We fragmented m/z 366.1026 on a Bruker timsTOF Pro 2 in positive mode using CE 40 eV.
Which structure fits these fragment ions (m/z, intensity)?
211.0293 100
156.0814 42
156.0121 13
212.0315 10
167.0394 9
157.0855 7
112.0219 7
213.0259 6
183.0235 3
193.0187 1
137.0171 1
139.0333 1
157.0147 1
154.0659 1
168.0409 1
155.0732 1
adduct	[M+H]+
neutral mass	365.0946
fragments	167.0394 C6H7N4S+; 156.0814 C11H10N+
formula	C18H15N5O2S
smiles	Cc1nc(-c2nnc[nH]2)sc1C(=O)OC(C)c1cnc2ccccc2c1
name	1-(quinolin-3-yl)ethyl 4-methyl-2-(4H-1,2,4-triazol-3-yl)-1,3-thiazole-5-carboxylate
